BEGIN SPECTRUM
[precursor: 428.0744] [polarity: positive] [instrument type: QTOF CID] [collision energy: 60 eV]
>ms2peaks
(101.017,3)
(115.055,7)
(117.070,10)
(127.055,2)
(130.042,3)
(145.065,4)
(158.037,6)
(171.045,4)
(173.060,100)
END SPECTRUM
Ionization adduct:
[M+H]+
Candidate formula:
C20H17N3O4S2
Assign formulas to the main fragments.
173.060 C11H9O2+; 171.045 C11H7O2+; 145.065 C10H9O+; 117.070 C9H9+; 115.055 C9H7+
The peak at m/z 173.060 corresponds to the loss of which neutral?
C9H9N3O2S2
Any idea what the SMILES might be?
CCc1oc2ccccc2c1C(=O)Nc1ccc(S(=O)(=O)Nc2nccs2)cc1
